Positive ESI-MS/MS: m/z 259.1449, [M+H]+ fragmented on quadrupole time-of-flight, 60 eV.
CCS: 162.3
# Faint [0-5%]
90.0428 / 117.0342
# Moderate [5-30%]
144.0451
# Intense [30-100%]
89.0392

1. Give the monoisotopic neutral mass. 258.1368
2. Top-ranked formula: C15H18N2O2
3. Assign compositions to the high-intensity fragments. 144.0451 C9H6NO+
4. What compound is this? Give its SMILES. c1c(C(=O)NCC(C)(C)C)[nH]c(=O)c2ccccc12
